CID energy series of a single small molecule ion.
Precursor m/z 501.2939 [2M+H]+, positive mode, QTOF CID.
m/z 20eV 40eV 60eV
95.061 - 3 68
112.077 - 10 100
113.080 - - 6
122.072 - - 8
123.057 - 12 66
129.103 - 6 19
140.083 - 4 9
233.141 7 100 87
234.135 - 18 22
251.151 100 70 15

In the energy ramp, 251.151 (C12H19N4O2+) starts as the base peak and 112.077 (C6H10NO+) ends as it.
Q: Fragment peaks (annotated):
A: 251.151 C12H19N4O2+, 233.141 C12H17N4O+, 129.103 C6H13N2O+, 123.057 C6H7N2O+, 112.077 C6H10NO+, 95.061 C5H7N2+
Q: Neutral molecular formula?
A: C12H18N4O2
Q: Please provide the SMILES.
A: Cc1cc(CC(=O)NC2CCC(=O)NC2C)n[nH]1
Q: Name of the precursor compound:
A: 2-(5-methyl-1H-pyrazol-3-yl)-N-(2-methyl-6-oxopiperidin-3-yl)acetamide
